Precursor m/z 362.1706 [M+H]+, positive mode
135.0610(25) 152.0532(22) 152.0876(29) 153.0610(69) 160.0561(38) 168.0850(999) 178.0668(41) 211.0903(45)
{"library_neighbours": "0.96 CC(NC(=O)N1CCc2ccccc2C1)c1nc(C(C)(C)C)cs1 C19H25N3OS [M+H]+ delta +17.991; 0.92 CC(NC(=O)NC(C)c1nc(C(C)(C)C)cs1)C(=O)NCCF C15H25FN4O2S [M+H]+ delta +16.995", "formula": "C19H24FN3OS", "smiles": "CC(NC(=O)N1CCc2cc(F)ccc2C1)c1nc(C(C)(C)C)cs1", "instrument": "Bruker timsTOF Pro 2", "collision_energy": "40 eV", "ccs": "190.4"}
